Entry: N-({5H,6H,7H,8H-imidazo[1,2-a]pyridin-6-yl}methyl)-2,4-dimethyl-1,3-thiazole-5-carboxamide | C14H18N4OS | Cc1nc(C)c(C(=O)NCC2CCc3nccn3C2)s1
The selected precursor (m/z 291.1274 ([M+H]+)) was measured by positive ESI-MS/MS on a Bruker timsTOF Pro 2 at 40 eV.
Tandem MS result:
(70.995,3); (81.045,4) C4H5N2+; (112.022,36) C5H6NS+; (114.038,4) C5H8NS+; (119.061,3) C7H7N2+; (120.069,5) C7H8N2+; (121.077,6) C7H9N2+; (122.084,2) C7H10N2+; (123.092,3) C7H11N2+; (133.077,4) C8H9N2+; (135.092,25) C8H11N2+; (140.017,100) C6H6NOS+; (152.119,2) C8H14N3+; (153.103,8); (178.098,11) C9H12N3O+; (291.129,16) C14H19N4OS+
Collision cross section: 170.5
